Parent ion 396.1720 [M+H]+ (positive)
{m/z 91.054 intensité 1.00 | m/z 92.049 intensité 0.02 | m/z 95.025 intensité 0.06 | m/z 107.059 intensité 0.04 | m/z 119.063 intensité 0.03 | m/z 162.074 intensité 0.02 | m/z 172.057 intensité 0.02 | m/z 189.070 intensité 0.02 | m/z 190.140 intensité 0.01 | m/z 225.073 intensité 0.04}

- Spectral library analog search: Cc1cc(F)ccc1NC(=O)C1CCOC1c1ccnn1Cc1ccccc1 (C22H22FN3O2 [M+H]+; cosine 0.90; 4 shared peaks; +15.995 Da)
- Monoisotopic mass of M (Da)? 395.1645
- What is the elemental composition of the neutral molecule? C22H22FN3O3
- Which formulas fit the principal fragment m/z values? 107.059 C6H7N2+, 91.054 C7H7+
- Translate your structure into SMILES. COc1ccc(NC(=O)C2CCOC2c2ccnn2Cc2ccccc2)cc1F
- Can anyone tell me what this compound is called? (2S,3S)-2-(1-benzyl-1H-pyrazol-5-yl)-N-(3-fluoro-4-methoxyphenyl)oxolane-3-carboxamide
- Instrument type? Bruker timsTOF Pro 2
- CE: 60 eV
- Collision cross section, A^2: 199.1
